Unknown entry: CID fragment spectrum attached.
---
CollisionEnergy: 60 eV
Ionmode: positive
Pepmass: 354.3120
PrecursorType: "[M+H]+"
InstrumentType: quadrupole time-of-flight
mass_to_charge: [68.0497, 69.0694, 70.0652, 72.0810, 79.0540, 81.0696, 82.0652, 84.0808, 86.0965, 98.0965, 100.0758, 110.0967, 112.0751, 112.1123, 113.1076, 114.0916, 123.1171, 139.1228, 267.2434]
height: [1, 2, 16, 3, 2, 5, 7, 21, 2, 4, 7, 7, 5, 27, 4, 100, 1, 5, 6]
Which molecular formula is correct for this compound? C20H39N3O2
Which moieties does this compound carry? secondary amine; tertiary amine; piperidine; morpholine
Report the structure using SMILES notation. CC(C)(C)C1OCCC1CNC1CCN(CCN2CCOCC2)CC1
